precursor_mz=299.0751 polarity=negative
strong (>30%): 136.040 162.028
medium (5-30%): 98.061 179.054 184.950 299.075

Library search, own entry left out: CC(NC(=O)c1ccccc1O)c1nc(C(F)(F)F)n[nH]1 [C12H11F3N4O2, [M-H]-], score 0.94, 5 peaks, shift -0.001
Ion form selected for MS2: [M-H]-
What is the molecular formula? C12H11F3N4O2
Assigned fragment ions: 98.061 C5H8NO-
What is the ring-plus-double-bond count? 8
Structure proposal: CN(CCC#N)C(=O)C(=O)Nc1cc(C(F)(F)F)ccn1
Which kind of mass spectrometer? Orbitrap ID-X
CE: 30% (normalized)
